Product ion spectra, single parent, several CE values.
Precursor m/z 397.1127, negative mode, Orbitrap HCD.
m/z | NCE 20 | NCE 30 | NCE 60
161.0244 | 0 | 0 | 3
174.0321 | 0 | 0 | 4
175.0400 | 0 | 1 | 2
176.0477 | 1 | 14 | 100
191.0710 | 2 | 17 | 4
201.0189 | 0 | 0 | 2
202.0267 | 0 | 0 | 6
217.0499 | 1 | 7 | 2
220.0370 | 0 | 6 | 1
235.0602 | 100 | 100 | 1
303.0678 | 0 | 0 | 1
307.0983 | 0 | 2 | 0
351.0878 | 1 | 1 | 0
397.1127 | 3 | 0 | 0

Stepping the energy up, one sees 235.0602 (C12H11O5-) lose its lead to 176.0477 (C10H8O3-).
What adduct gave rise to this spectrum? [M-H]-. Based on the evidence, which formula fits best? C18H22O10. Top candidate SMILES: COc1cc2occc2c(OC2OC(CO)C(O)C(O)C2O)c1CCC(=O)O. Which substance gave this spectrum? 5-Benzofuranpropanoic acid, 4-(beta-D-glucopyranosyloxy)-6-methoxy-.
